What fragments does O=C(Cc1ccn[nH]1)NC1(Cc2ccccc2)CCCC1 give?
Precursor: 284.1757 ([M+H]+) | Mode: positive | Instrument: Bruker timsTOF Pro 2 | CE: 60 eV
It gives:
- Big peaks: 81.0447 [C4H5N2+],91.0546 [C7H7+]
- Mid-size peaks: 109.0403 [C5H5N2O+]
- Small peaks: 65.0386 [C5H5+],117.0714 [C9H9+]
